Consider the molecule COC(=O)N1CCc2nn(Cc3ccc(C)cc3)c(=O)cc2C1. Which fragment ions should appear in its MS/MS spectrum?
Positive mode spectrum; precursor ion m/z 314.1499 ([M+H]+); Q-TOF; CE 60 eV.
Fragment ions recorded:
77.039: 38
79.054: 32
103.054: 24
105.070: 100
